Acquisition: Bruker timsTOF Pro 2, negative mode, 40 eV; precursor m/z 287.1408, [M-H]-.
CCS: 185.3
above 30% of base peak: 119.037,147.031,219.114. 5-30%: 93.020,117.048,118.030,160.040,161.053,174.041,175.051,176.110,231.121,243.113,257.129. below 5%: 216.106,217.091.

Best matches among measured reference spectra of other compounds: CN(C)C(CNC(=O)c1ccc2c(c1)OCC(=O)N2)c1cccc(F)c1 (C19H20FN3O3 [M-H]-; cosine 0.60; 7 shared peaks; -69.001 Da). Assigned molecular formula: C16H20N2O3. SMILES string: O=C(NCC#CCO)c1ccnc(OC2CCCCC2)c1.
